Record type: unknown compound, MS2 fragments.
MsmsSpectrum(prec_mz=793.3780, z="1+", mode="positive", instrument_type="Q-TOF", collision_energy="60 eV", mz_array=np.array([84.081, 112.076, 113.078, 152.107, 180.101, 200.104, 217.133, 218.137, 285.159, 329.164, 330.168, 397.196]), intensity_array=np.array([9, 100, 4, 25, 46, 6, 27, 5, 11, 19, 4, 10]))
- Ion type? [2M+H]+
- Mass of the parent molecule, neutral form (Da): 396.1849
- Precursor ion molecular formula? C46H51F2N4O6+
- Fragment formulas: 329.164 C22H21N2O+, 217.133 C13H17N2O+, 180.101 C10H14NO2+, 152.107 C9H14NO+, 112.076 C6H10NO+
- Determine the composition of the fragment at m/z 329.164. C22H21N2O+
- Which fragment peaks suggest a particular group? 84.081 = tetrahydropyridinium (piperidine type)
- Chemical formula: C23H25FN2O3
- Ring/double-bond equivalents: 12
- Which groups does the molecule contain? amide; benzene ring; piperidine; aryl fluoride
- SMILES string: O=C(Nc1cccc(COc2cccc(F)c2)c1)C1CCN(C(=O)C2CC2)CC1
